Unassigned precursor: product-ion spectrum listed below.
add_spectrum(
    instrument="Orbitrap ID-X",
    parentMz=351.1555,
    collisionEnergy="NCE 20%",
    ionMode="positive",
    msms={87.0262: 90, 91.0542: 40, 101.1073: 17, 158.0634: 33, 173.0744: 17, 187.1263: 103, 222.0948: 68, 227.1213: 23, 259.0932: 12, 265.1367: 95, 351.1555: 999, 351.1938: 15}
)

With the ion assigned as [M+H]+, the free molecule has mass 351.1555 - 1.0073 = 350.1482.
Mass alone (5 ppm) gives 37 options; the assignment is C18H26N2OS2, error -1.2 ppm, RDBE 7.
Consistent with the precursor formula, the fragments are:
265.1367 C14H21N2OS+, loss of C4H6S
222.0948 C12H16NOS+, loss of C6H11NS
187.1263 C9H19N2S+, loss of C9H8OS
91.0542 C7H7+, loss of C11H20N2OS2; benzyl/tropylium
87.0262 C4H7S+, loss of C14H20N2OS
Substructures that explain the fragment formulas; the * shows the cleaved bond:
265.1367 *N1CCCN(C(=O)CSCc2ccccc2)CC1
187.1263 *N1CCCN(C2CCSC2)CC1
91.0542 *Cc1ccccc1
87.0262 *C1CCSC1
Everything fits O=C(CSCc1ccccc1)N1CCCN(C2CCSC2)CC1, a C18H26N2OS2 molecule.
